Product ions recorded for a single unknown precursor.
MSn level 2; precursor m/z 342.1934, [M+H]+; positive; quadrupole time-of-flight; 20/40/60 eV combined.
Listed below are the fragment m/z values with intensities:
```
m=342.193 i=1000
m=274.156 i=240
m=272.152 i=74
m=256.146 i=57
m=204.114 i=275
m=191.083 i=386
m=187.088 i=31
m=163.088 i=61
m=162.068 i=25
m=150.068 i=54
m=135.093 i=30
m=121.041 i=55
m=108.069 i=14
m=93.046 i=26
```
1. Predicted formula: C18H23N5O2
2. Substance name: N-{4-[4-(1H-imidazol-1-yl)piperidine-1-carbonyl]pyridin-2-yl}-2-methylpropanamide
3. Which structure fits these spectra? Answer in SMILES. CC(C)C(=O)Nc1cc(C(=O)N2CCC(n3ccnc3)CC2)ccn1
